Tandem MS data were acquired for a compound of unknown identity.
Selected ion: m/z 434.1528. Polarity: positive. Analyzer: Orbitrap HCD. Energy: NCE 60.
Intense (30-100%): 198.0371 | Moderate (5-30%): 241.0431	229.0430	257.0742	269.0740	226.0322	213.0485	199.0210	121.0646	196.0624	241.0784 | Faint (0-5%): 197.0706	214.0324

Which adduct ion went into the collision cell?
[M+H]+
What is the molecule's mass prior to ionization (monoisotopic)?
433.1460
Fragment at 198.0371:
C12H8NS+
Write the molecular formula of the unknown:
C24H23N3O3S
Calc. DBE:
15
Annotated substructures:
amide; lactam; benzene ring; pyridine
Structure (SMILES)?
CCN1C(=O)c2cccnc2Sc2cc(CNC(=O)COc3cccc(C)c3)ccc21
Proper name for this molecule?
N-[(6-ETHYL-5-OXO-5,6-DIHYDROPYRIDO[2,3-B][1,5]BENZOTHIAZEPIN-9-YL)METHYL]-2-(3-METHYLPHENOXY)ACETAMIDE
